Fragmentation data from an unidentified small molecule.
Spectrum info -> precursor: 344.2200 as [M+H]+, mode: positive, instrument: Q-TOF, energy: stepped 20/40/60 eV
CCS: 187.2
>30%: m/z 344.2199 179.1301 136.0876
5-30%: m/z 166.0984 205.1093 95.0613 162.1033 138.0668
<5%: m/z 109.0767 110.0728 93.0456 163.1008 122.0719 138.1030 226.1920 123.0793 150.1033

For [M+H]+ the neutral molecule weighs 344.2200 - 1.0073 = 343.2127.
Searched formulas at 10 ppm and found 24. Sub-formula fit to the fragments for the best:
C14H26FN7O2 -1.4 ppm, 100%
C17H25N7O +1.9 ppm, 100%
C15H30N5O2P -2.9 ppm, 100%
C16H30ClN5O -3.4 ppm, 97%
C14H29N7OS -7.9 ppm, 94%
Rather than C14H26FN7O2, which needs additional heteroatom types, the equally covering C17H25N7O is selected (+1.9 ppm, RDBE 9).
Fragments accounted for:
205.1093 C10H13N4O+, loss of C7H13N3
179.1301 C9H15N4+, loss of C8H11N3O
166.0984 C8H12N3O+, loss of C9H14N4
162.1033 C9H12N3+, loss of C8H14N4O
138.0668 C6H8N3O+, loss of C11H18N4
136.0876 C7H10N3+, loss of C10H16N4O
95.0613 C5H7N2+, loss of C12H19N5O
Annotation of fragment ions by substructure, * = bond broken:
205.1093 *C(=O)N1CCN(c2ccnc(C)n2)CC1
179.1301 *N1CCN(c2ccnc(C)n2)CC1
166.0984 *C(=O)Nc1c(C)nn(CC)c1C
162.1033 *CCN(CC*)c1ccnc(C)n1
In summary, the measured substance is CCn1nc(C)c(NC(=O)N2CCN(c3ccnc(C)n3)CC2)c1C, of composition C17H25N7O.
